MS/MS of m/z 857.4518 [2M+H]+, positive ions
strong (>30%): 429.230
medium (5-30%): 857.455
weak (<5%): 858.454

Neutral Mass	428.2212
Formula	C26H28N4O2
Fragments	429.230 C26H29N4O2+
Rdbe	15
Instrument	Bruker timsTOF Pro 2
Collision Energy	20 eV
Ccs	286.2
